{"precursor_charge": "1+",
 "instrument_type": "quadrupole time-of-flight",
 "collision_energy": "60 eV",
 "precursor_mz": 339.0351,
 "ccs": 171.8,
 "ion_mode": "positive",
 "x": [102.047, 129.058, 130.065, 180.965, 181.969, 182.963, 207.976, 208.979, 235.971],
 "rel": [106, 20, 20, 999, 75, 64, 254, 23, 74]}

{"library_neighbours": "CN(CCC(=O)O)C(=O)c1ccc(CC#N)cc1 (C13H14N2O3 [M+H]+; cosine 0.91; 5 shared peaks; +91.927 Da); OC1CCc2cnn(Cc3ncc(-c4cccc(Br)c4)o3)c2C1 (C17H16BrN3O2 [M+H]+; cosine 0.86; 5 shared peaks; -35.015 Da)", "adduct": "[M+H]+", "formula": "C14H15BrN2O3", "fragments": "235.971 C10H7BrNO+; 207.976 C9H7BrN+", "groups": "amide, alcohol, benzene ring, indole, aryl bromide", "name": "rac-7-bromo-N-[(3R,4R)-4-hydroxyoxolan-3-yl]-4-methyl-1H-indole-2-carboxamide", "smiles": "Cc1ccc(Br)c2[nH]c(C(=O)NC3COCC3O)cc12"}
